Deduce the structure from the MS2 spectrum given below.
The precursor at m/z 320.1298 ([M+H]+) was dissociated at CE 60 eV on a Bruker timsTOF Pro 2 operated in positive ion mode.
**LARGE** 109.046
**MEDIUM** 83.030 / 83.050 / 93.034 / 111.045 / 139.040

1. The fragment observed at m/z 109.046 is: C7H6F+
2. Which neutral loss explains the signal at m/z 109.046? C10H13NO4
3. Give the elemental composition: C17H18FNO4
4. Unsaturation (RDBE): 9
5. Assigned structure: Cc1cc(CNC(=O)C(C)Cc2cccc(F)c2)oc1C(=O)O
6. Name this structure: 5-({2-[(3-fluorophenyl)methyl]propanamido}methyl)-3-methylfuran-2-carboxylic acid
